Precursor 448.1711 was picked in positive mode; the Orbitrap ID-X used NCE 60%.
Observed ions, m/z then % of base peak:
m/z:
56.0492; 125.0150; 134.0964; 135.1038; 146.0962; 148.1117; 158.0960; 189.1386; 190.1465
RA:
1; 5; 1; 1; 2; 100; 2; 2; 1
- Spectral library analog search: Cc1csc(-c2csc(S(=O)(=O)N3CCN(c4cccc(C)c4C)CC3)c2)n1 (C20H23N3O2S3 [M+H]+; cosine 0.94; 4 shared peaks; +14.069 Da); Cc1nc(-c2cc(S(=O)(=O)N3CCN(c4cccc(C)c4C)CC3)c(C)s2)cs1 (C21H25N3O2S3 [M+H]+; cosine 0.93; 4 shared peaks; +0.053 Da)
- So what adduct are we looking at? [M+H]+
- Formula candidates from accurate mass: C23H30NO4PS (+1.1 ppm), C22H32ClF2NS2 (+1.2 ppm), C22H29N3O3S2 (-2.7 ppm), C19H30NO9P (-4.5 ppm); 101 CHNOPSFCl formulas within 5 ppm
- Molecular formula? C22H29N3O3S2
- Key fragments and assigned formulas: 148.1117 C10H14N+
- Name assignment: 1-(2-{[4-(2,5-DIMETHYLPHENYL)PIPERAZIN-1-YL]SULFONYL}-4H,5H,6H,7H-THIENO[3,2-C]PYRIDIN-5-YL)PROPAN-1-ONE
- Give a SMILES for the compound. CCC(=O)N1CCc2sc(S(=O)(=O)N3CCN(c4cc(C)ccc4C)CC3)cc2C1
